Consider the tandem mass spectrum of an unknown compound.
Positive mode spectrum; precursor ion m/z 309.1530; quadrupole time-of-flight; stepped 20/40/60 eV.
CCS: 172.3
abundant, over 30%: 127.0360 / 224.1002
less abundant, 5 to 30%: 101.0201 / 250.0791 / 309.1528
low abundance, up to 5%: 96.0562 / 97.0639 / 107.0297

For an [M+H]+ ion, the uncharged species has mass 309.1530 - 1.0073 = 308.1457 Da.
27 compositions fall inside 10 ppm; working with C15H18F2N4O (+2.8 ppm; RDBE 8).
Diagnostic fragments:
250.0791 C12H10F2N3O+, loss of C3H9N
224.1002 C11H12F2N3+, loss of C4H7NO
127.0360 C7H5F2+, loss of C8H14N4O
107.0297 C7H4F+, loss of C8H15FN4O
For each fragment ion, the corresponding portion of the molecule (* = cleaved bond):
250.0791 *C(=O)Nc1c(C)cnn1Cc1cc(F)ccc1F
224.1002 *Nc1c(C)cnn1Cc1cc(F)ccc1F
127.0360 *Cc1cc(F)ccc1F
Which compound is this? 1-{1-[(2,5-difluorophenyl)methyl]-4-methyl-1H-pyrazol-5-yl}-3-(propan-2-yl)urea, C15H18F2N4O, SMILES Cc1cnn(Cc2cc(F)ccc2F)c1NC(=O)NC(C)C.
